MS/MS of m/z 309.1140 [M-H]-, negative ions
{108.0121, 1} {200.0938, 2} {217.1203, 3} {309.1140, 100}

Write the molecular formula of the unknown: C12H18N6O2S. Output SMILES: C1CN(c2ncnc3nc[nH]c23)CCC1NS(=O)(=O)CC. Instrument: Orbitrap ID-X. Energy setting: NCE 20.
